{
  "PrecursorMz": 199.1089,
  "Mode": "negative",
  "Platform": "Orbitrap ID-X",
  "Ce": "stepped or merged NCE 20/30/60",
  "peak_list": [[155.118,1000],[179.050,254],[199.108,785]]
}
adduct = [M-H]-
candidate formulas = C9H16N2O3 (+0.4 ppm)
formula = C9H16N2O3
smiles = C1CCN(C(=O)N(C)C)CC1C(=O)O
name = 1-(dimethylcarbamoyl)piperidine-3-carboxylic acid
